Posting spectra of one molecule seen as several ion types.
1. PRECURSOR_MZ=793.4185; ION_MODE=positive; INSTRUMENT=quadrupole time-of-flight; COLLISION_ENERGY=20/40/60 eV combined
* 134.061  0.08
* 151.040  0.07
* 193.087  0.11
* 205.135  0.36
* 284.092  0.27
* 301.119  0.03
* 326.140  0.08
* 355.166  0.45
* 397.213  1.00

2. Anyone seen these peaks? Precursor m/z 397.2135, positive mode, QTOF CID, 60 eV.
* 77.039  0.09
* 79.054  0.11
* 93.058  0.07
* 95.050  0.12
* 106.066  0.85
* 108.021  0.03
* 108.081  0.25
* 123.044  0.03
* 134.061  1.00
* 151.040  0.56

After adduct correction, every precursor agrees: 396.2056 from 793.4185 as [2M+H]+, 396.2062 from 397.2135 as [M+H]+.
{"formula": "C23H28N2O4", "fragments": "from the [M+H]+ precursor, 151.040 C8H7O3+; 134.061 C8H8NO+; 108.081 C7H10N+; 106.066 C7H8N+; 95.050 C6H7O+", "smiles": "C1CC1CNC(=O)c1ccc(C)c(NC(=O)c2ccc(OC)cc2OC(C)C)c1"}
